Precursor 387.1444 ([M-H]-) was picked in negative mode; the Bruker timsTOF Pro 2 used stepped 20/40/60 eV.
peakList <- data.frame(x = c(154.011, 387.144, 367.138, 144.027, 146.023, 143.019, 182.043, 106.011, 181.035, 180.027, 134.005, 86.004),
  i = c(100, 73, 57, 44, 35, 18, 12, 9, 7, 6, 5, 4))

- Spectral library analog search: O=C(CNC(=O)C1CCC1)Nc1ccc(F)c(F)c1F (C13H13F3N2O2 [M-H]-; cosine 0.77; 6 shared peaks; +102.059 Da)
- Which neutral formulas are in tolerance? C21H24O7 (-1.4 ppm), C20H19F3N4O (+1.5 ppm), C20H27F3S2 (+2.7 ppm), C16H30ClFO5S (+7.8 ppm); 117 CHNOPSFCl formulas within 10 ppm
- What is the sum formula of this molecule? C20H19F3N4O
- What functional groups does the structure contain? amide; benzene ring; pyrazole; aryl fluoride
- Propose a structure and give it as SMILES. Cc1nn(-c2ccccc2)c(C)c1NC(C)C(=O)Nc1ccc(F)c(F)c1F
- Name: 2-[(3,5-dimethyl-1-phenyl-1H-pyrazol-4-yl)amino]-N-(2,3,4-trifluorophenyl)propanamide
